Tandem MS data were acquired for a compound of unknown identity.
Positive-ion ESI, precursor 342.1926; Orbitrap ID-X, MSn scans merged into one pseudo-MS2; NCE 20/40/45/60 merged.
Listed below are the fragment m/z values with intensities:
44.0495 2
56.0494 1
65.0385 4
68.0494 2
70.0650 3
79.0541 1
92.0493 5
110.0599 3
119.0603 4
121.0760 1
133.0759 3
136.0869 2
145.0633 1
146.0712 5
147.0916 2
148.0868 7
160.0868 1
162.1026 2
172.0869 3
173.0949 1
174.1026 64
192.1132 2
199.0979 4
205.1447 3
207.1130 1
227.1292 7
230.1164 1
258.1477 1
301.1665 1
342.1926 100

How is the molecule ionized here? [M+H]+
Mass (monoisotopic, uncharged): 341.1852
Can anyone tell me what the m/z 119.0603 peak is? C7H7N2+
Which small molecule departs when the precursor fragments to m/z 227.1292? C5H9NO2
Elemental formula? C18H23N5O2
Calculate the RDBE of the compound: 10
Elucidated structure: Cc1noc(C)c1CC(=O)N(C)C1CN(c2cc3c(nn2)CCC3)C1
